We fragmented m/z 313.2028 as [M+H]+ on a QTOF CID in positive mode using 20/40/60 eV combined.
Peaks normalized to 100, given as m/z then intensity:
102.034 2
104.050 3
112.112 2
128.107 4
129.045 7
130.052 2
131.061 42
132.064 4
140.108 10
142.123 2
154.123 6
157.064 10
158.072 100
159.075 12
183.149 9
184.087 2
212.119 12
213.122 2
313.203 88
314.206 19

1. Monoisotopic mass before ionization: 312.1950
2. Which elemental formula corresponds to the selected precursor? C18H25N4O+
3. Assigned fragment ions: 212.119 C13H14N3+; 158.072 C9H8N3+; 131.061 C8H7N2+
4. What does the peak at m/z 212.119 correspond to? C13H14N3+
5. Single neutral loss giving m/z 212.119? C5H11NO
6. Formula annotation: C18H24N4O
7. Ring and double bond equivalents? 9
8. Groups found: tertiary amine; benzene ring; piperidine; morpholine; pyrimidine
9. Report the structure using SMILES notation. CC1CN(C2CCN(c3ncnc4ccccc34)CC2)CCO1
